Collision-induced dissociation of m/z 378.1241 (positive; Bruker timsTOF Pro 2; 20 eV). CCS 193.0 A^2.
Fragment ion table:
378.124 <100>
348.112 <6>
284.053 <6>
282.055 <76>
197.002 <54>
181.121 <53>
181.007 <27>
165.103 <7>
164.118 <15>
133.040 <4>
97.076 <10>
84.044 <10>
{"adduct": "[M+H]+", "formula": "C16H19N5O4S", "groups": "sulfonamide; benzene ring; imidazole; pyrazole", "smiles": "CCn1cc(C2OCCC2NS(=O)(=O)c2ccc3[nH]c(=O)[nH]c3c2)cn1", "name": "N-[(2R,3S)-2-(1-ethyl-1H-pyrazol-4-yl)oxolan-3-yl]-2-oxo-2,3-dihydro-1H-1,3-benzodiazole-5-sulfonamide"}
